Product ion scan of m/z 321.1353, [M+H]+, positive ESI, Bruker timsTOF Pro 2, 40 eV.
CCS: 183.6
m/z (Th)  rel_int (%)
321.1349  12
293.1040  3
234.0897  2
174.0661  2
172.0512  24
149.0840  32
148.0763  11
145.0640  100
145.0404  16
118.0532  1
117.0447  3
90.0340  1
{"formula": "C18H16N4O2", "smiles": "O=C(c1ccc(-n2cnnc2)cc1)N1CCCc2cccc(O)c21", "name": "1-[4-(4H-1,2,4-triazol-4-yl)benzoyl]-1,2,3,4-tetrahydroquinolin-8-ol"}
